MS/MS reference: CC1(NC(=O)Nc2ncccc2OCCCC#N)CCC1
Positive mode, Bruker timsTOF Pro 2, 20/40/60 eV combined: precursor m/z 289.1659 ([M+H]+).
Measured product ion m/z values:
**intense** 111.0555 137.0347 178.0979 204.0771 221.1039 289.1663
**moderate** 82.0527 93.0448 94.0288 110.0477
**faint** 66.0341 69.0702
Ion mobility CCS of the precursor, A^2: 169.6
